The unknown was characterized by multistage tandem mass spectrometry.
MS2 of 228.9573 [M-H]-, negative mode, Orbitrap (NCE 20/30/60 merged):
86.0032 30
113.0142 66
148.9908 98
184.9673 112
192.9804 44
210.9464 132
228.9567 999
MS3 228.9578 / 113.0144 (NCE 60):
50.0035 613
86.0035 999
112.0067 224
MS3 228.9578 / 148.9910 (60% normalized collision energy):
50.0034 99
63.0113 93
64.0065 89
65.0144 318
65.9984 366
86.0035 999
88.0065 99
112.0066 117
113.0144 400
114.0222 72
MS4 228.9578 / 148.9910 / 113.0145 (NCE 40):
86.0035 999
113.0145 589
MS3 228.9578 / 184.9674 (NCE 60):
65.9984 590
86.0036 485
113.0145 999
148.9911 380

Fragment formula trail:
C8H3Cl2N2O2-, minus CH2Cl2O2 gives C7HN2-
C8H3Cl2N2O2-, minus CHClO2 gives C7H2ClN2-, minus ClH gives C7HN2-
C8H3Cl2N2O2-, minus CO2 gives C7H3Cl2N2-
Molecular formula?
C8H4Cl2N2O2
Class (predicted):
Hydroxyindoles
Candidate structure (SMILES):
O=Nc1c(O)[nH]c2c(Cl)c(Cl)ccc12
